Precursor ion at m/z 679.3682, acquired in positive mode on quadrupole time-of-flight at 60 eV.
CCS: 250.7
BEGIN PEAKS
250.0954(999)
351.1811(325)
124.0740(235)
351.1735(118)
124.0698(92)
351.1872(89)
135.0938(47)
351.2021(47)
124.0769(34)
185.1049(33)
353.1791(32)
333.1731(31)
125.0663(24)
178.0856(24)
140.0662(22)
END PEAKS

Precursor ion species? [2M+Na]+. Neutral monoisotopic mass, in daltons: 328.1899. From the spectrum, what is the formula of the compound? C18H24N4O2. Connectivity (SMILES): Cc1cc(C)n(-c2ccccc2CNC(=O)N2CCCC2CO)n1. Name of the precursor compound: (2S)-N-{[2-(3,5-dimethyl-1H-pyrazol-1-yl)phenyl]methyl}-2-(hydroxymethyl)pyrrolidine-1-carboxamide.
